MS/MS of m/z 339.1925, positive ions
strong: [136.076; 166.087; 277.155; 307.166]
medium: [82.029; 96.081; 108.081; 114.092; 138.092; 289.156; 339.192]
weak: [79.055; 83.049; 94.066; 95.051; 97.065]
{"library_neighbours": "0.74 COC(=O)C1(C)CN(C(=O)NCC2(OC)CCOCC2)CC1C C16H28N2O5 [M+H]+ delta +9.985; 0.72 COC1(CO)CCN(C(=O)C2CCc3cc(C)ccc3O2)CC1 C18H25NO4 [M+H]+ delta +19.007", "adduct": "[M+H]+", "candidate_formulas": "C17H26N2O5 (+3.1 ppm), C17H29ClF2O2 (+8.3 ppm), C16H29F2O3P (+8.8 ppm), C14H28ClFN4O2 (-9.6 ppm); 34 CHNOPSFCl formulas within 10 ppm", "formula": "C17H26N2O5", "neutral_losses": "CH4O (methanol) to 307.166", "smiles": "COC1(CO)CCCN(C(=O)C2(c3cc(C)no3)CCOCC2)C1", "instrument": "Bruker timsTOF Pro 2", "collision_energy": "20/40/60 eV combined", "ccs": "174.5"}
